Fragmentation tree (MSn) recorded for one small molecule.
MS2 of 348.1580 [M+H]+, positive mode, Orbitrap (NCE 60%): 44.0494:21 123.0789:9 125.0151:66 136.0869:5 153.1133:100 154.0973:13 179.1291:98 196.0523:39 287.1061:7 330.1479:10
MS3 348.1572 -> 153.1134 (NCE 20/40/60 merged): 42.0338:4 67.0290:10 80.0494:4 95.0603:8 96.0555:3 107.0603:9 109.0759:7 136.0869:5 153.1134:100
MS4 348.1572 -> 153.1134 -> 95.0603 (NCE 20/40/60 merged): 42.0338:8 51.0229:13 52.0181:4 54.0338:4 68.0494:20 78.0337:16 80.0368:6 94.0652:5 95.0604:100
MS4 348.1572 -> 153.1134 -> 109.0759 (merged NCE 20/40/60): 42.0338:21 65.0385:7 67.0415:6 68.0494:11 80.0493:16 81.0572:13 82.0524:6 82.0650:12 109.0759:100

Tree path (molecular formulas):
C17H23ClN5O+ -(C10H10ClNO)-> C7H13N4+ -(C2H6N2)-> C5H7N2+
C17H23ClN5O+ -(C10H10ClNO)-> C7H13N4+ -(CH4N2)-> C6H9N2+
formula	C17H22ClN5O
smiles	c1(CC(=O)NCCNc2nc(C)cc(N(C)C)n2)ccc(Cl)cc1
